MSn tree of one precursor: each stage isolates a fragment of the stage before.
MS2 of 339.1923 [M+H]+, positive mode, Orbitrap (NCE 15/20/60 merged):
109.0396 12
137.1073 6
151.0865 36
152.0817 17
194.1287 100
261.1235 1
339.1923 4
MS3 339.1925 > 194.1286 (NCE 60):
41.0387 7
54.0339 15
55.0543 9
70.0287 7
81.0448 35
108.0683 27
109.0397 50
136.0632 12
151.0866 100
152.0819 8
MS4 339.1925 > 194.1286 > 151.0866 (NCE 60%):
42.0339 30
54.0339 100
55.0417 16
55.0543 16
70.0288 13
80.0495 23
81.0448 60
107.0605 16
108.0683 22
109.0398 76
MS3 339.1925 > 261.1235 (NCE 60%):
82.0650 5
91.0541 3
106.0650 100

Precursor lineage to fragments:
C18H23N6O+ -(C8H7N3)-> C10H16N3O+ -(C2H5N)-> C8H11N2O+
FORMULA	C18H22N6O
SMILES	CC(C)c1cc(C(=O)NCCn2cc(-c3ccccc3)nn2)n(C)n1
